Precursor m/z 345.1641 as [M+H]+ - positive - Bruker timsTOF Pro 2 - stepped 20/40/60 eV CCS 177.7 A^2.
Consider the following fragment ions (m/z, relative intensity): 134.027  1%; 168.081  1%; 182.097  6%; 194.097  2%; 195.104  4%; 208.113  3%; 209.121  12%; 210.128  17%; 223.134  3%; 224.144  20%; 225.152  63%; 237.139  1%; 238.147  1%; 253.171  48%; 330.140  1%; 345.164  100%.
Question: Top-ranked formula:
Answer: C19H24N2O2S
Question: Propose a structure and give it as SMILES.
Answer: CC(C)(C)c1cccc(-c2cccc(CN3CCCS3(=O)=O)c2)n1
